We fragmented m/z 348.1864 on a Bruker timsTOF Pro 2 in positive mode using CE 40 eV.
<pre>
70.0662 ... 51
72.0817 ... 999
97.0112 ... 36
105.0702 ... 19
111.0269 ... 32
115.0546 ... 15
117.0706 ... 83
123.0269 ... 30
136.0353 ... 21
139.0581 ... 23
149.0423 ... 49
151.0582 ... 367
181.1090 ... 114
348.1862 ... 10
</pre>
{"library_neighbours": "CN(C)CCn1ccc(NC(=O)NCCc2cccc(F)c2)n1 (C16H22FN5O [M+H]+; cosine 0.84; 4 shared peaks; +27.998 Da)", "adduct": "[M+H]+", "candidate_formulas": "C17H25N5OS (+3.3 ppm), C15H27FN3O3P (+4.9 ppm), C11H25ClF3N7 (-6.0 ppm); 34 CHNOPSFCl formulas within 10 ppm", "formula": "C17H25N5OS", "fragments": "181.1090 C8H13N4O+, 151.0582 C9H11S+, 72.0817 C4H10N+", "smiles": "CCC1c2ccsc2CCN1C(=O)Nc1ccn(CCN(C)C)n1"}
